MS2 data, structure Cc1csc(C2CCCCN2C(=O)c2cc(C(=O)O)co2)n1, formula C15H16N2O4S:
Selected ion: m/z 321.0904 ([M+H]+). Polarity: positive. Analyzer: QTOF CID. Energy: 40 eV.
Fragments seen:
139.003; 1000 C6H3O4+ | 166.069; 106 C9H12NS+ | 112.022; 70 C5H6NS+ | 120.992; 45 C6HO3+ | 138.037; 41 C7H8NS+ | 100.022; 41 C4H6NS+ | 222.077; 38 C11H12NO4+
